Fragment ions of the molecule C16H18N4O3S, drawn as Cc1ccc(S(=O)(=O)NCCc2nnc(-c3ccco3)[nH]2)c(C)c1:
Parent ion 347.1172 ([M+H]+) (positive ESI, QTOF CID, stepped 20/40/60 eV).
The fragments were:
  347.1181/100 [C16H19N4O3S+]
  241.0394/10
  177.0776/5 [C8H9N4O+]
  176.0699/9
  175.0623/6 [C8H7N4O+]
  169.0325/4 [C8H9O2S+]
  162.0670/5 [C8H8N3O+]
  149.0599/8
  105.0709/49 [C8H9+]
  103.0555/9 [C8H7+]
  79.0557/10
  77.0398/9 [C6H5+]
